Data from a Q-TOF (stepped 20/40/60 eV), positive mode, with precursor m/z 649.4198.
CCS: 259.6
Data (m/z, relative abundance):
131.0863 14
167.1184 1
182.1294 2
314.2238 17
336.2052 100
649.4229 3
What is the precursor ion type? [2M+Na]+
Proposed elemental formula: C19H27N3O
Major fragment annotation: 336.2052 C19H27N3NaO+; 131.0863 C10H11+
Which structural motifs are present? tertiary amine, urea, benzene ring, pyrrolidine
Deduced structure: CN1CCC2(CCN(C(=O)NCc3ccc(C4CC4)cc3)C2)C1
Exam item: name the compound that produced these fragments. N-[(4-cyclopropylphenyl)methyl]-7-methyl-2,7-diazaspiro[4.4]nonane-2-carboxamide
